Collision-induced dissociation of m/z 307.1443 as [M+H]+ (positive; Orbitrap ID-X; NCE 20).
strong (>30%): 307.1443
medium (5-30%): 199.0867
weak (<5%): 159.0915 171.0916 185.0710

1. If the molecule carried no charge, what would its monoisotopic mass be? 306.1368
2. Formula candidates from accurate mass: C10H20FN6O2P (+0.3 ppm), C19H18N2O2 (+0.6 ppm), C16H22ClF3 (+2.6 ppm), C16H19FN2O3 (-3.1 ppm); 18 CHNOPSFCl formulas within 5 ppm
3. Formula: C19H18N2O2
4. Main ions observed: 199.0867 C12H11N2O+
5. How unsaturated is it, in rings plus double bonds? 12
6. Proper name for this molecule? N-(2-methylquinolin-5-yl)-2-(m-tolyloxy)acetamide
7. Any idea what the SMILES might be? Cc1cccc(OCC(=O)Nc2cccc3nc(C)ccc23)c1
